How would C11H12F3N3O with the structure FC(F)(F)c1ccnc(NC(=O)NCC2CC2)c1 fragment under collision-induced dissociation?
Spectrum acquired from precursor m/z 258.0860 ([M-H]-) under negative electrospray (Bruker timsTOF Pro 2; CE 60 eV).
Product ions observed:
(161.034; 1.000) [C6H4F3N2-]
(92.995; 0.744)
(134.022; 0.676)
(68.996; 0.647) [CF3-]
(91.029; 0.075) [C5H3N2-]
(114.016; 0.046)
CCS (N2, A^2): 156.2
